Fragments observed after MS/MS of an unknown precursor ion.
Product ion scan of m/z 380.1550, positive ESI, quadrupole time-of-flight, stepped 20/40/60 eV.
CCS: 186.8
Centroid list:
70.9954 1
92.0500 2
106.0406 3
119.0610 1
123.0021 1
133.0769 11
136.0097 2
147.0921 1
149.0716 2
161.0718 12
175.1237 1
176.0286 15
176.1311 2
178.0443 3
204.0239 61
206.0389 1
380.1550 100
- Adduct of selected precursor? [M+H]+
- Which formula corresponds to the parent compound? C20H21N5OS
- Structure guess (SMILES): Cc1nc(-c2ncccn2)sc1C(=O)N1CC(C)CN(C)c2ccccc21
